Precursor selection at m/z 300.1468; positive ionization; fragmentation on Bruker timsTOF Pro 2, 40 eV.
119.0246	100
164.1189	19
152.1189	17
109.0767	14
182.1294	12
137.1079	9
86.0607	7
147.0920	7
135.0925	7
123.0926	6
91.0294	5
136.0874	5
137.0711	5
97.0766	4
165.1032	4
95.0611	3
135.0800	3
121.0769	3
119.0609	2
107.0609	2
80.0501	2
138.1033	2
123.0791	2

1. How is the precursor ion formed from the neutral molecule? [M+H]+
2. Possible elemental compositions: C12H18FN5O3 (+0.5 ppm), C15H17N5O2 (+4.3 ppm), C15H25NOS2 (+5.9 ppm), C20H17N3 (-9.1 ppm); 26 CHNOPSFCl formulas within 10 ppm
3. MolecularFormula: C15H17N5O2
4. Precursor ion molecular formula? C15H18N5O2+
5. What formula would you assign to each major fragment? 164.1189 C9H14N3+; 152.1189 C8H14N3+; 119.0246 C6H3N2O+
6. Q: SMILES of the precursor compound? CCn1cc(C2OCCC2NC(=O)c2c[nH]c(C#N)c2)cn1
7. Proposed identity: 5-cyano-N-[(2R,3S)-2-(1-ethyl-1H-pyrazol-4-yl)oxolan-3-yl]-1H-pyrrole-3-carboxamide
